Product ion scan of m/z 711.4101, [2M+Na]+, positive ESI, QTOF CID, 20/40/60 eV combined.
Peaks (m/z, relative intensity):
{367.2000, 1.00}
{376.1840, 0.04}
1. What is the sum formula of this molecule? C20H28N2O3
2. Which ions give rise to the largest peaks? 367.2000 C20H28N2NaO3+
